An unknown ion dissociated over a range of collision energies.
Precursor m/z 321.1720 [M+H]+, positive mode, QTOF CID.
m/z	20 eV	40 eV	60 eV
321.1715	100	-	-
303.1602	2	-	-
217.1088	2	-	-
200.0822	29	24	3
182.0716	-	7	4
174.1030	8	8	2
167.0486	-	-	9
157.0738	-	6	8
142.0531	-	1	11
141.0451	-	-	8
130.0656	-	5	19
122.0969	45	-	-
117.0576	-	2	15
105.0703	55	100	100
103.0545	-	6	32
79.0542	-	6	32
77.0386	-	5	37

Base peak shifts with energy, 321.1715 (C19H21N4O+) first, then 105.0703 (C8H9+) at the top of the ramp.
Formula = C19H20N4O
Name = 3-(1-methyl-4-phenyl-1H-pyrazol-3-yl)-1-(2-phenylethyl)urea
Smiles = c1ccccc1CCNC(=O)Nc1nn(C)cc1-c1ccccc1
